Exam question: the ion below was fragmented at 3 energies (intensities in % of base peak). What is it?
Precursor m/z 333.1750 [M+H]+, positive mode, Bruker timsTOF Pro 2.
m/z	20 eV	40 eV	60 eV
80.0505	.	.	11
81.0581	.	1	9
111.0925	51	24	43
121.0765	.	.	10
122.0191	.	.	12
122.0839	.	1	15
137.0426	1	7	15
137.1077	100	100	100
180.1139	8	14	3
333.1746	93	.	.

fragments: 180.1139 C9H14N3O+, 137.1077 C8H13N2+, 137.0426 C8H9S+, 122.0839 C7H10N2+, 122.0191 C7H6S+, 121.0765 C7H9N2+, 111.0925 C6H11N2+, 80.0505 C5H6N+
formula: C17H24N4OS
smiles: CSc1ccc(CNC(=O)NC(C)c2c(C)nn(C)c2C)cc1
name: 1-{[4-(methylsulfanyl)phenyl]methyl}-3-[1-(1,3,5-trimethyl-1H-pyrazol-4-yl)ethyl]urea
